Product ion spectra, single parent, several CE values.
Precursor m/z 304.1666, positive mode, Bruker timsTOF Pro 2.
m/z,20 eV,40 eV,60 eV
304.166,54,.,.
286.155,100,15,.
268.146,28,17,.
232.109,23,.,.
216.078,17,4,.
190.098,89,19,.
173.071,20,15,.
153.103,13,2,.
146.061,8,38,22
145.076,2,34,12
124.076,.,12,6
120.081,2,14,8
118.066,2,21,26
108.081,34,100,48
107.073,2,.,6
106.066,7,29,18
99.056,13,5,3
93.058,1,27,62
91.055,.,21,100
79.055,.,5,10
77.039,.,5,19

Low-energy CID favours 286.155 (C16H20N3O2+), whereas high-energy CID favours 91.055 (C7H7+).
What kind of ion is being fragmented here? [M+H]+
Which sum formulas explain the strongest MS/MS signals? 286.155 C16H20N3O2+, 268.146 C16H18N3O+, 232.109 C12H14N3O2+, 216.078 C11H10N3O2+, 190.098 C10H12N3O+, 153.103 C8H13N2O+, 146.061 C9H8NO+, 145.076 C9H9N2+
Best-fit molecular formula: C16H21N3O3
Best-matching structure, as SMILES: Cc1ccc(NC(=O)Cc2noc(CC(O)C(C)C)n2)cc1
